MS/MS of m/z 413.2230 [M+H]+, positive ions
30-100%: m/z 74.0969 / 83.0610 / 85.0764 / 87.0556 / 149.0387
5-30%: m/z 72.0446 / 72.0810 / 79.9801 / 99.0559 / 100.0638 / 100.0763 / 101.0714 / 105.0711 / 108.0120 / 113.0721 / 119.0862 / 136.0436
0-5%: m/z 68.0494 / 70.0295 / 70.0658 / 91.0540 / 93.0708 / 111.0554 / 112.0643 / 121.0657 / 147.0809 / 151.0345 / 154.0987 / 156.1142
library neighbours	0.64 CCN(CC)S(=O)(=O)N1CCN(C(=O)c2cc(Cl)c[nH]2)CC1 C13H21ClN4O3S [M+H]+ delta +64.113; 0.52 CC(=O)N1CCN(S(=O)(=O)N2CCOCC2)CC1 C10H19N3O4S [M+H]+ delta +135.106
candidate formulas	C16H31ClF2N6O2 (-1.9 ppm), C20H38Cl2O4 (+2.4 ppm), C19H32N4O4S (+3.1 ppm), C22H26F2N6 (-7.2 ppm); 84 CHNOPSFCl formulas within 10 ppm
formula	C19H32N4O4S
smiles	CCN(CC)S(=O)(=O)N1CCN(C(=O)NCCOc2ccc(C)cc2C)CC1
instrument	Bruker timsTOF Pro 2
collision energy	60 eV
ccs	197.8
